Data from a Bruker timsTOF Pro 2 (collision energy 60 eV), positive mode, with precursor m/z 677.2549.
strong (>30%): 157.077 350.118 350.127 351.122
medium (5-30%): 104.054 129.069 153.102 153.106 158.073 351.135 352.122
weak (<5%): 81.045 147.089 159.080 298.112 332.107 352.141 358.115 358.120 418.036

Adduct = [2M+Na]+
Precursor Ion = C32H34N10NaO6+
Formula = C16H17N5O3
Rdbe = 11
Groups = amide; imide; urea; benzene ring; pyrazole
Smiles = CN(Cc1cc(-c2ccccc2)[nH]n1)C(=O)CN1C(=O)CNC1=O
